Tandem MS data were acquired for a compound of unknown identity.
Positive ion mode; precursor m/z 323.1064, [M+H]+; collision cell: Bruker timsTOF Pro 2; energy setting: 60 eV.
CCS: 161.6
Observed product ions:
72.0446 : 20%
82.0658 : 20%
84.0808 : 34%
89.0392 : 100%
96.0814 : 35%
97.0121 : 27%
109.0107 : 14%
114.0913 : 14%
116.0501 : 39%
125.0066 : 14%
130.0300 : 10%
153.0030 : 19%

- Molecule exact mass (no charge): 322.0987
- Formula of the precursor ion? C15H19N2O4S+
- List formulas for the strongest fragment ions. 116.0501 C8H6N+; 97.0121 C5H5S+; 96.0814 C6H10N+; 84.0808 C5H10N+; 82.0658 C5H8N+
- Interpret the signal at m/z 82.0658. C5H8N+
- Which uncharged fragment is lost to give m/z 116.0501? C7H13NO4S
- Any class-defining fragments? 84.0808 = tetrahydropyridinium (piperidine type)
- What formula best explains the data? C15H18N2O4S
- Equivalents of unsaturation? 8
- What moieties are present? alcohol, sulfonamide, benzene ring, piperidine
- Elucidated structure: O=S(=O)(c1ccccc1-c1ccno1)N1CCCC(CO)C1
